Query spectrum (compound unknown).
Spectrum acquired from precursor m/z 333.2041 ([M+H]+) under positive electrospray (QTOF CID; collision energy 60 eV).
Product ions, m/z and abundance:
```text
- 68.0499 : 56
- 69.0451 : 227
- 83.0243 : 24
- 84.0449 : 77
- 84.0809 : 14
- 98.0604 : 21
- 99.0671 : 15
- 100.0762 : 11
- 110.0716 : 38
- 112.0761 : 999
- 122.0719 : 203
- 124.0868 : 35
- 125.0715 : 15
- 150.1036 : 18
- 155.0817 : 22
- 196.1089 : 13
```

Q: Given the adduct [M+H]+, what is the neutral mass? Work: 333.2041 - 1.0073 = 332.1968 Da.
Of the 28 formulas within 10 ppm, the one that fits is C16H24N6O2 (+2.3 ppm, RDBE 8).
Sub-formulas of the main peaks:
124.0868 C6H10N3+, loss of C10H15N3O2
122.0719 C6H8N3+, loss of C10H17N3O2
112.0761 C6H10NO+, loss of C10H15N5O
110.0716 C5H8N3+, loss of C11H17N3O2
84.0449 C4H6NO+, loss of C12H19N5O
69.0451 C3H5N2+, loss of C13H20N4O2
68.0499 C4H6N+, loss of C12H19N5O2
Which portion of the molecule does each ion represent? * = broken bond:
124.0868 *c1nnc(C2CCC2)n1*
122.0719 *c1nnc(C2CCC2)n1*
112.0761 *CN1CCOC(C)C1*
This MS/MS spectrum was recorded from Cc1noc(C2C(C)OCCN2Cc2nnc(C3CCC3)n2C)n1, which has the formula C16H24N6O2.
